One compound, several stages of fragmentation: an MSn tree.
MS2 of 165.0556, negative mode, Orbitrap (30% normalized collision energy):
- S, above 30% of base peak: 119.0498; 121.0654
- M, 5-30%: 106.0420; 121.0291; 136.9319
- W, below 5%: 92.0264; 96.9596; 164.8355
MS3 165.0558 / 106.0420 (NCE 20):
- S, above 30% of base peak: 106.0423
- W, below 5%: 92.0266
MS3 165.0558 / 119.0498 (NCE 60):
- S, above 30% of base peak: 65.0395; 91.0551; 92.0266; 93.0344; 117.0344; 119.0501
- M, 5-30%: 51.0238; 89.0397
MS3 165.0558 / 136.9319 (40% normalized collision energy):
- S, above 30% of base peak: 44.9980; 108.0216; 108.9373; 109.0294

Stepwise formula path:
C9H9O3-, minus C2H3O2 gives C7H6O-
C9H9O3-, minus CH2O2 gives C8H7O-
1. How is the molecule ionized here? [M-H]-
2. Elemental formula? C9H10O3
3. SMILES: O=C(O)CCc1cccc(O)c1
